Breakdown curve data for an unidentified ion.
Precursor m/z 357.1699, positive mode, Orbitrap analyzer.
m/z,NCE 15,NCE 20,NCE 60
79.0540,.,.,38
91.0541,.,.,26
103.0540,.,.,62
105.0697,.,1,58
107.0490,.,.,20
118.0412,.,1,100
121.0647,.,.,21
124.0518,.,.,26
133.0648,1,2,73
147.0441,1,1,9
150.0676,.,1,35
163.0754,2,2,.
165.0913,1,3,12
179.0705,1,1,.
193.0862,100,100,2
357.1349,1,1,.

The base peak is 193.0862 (C11H13O3+) when the collision energy is low and 118.0412 (C8H6O+) when it is high.
{"adduct": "[M+H-H2O]+", "fragments": "193.0862 C11H13O3+; 165.0913 C10H13O2+; 150.0676 C9H10O2+; 133.0648 C9H9O+; 124.0518 C7H8O2+; 121.0647 C8H9O+; 118.0412 C8H6O+; 107.0490 C7H7O+", "formula": "C21H26O6", "smiles": "c1(O)ccc(C(O)C(C)Oc2c(OC)cc(CC=C)cc2OC)cc1OC", "name": "Myrislignan", "main_genus": "Myristica"}
